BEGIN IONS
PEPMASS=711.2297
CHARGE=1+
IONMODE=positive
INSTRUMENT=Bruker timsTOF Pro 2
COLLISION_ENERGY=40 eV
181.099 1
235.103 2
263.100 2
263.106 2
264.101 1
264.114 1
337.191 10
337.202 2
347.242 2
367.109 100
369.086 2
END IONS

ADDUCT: [2M+Na]+
FORMULA: C18H20N2O3S
FRAGMENTS: 367.109 C18H20N2NaO3S+
GROUPS: amide; benzene ring; thiazole
SMILES: Cc1csc(C2(NC(=O)Cc3ccc4c(c3)OCO4)CCCC2)n1
